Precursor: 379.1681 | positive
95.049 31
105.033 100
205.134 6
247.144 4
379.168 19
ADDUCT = [M+H]+
FORMULA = C19H26N2O4S
FRAGMENTS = 205.134 C12H17N2O+, 105.033 C7H5O+, 95.049 C6H7O+
SMILES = O=C(CS(=O)(=O)C1CCCC1)N1CCCN(C(=O)c2ccccc2)CC1
INSTRUMENT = Orbitrap ID-X
COLLISION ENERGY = NCE 20/30/60 merged
